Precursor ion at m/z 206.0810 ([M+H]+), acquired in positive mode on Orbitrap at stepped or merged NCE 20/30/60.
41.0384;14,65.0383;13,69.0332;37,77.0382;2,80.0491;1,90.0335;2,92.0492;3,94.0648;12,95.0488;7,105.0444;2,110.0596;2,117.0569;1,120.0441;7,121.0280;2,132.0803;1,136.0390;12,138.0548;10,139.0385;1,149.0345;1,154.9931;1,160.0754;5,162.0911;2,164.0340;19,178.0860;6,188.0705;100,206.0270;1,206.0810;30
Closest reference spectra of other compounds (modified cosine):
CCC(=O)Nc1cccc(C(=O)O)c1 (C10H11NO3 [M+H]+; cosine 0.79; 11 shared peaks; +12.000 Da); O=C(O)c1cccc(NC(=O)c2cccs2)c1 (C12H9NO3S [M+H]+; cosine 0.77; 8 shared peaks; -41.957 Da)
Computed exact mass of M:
205.0739
What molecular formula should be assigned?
C11H11NO3
Anyone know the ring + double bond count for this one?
7
Identify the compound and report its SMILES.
O=C(O)c1cccc(NC(=O)C2CC2)c1
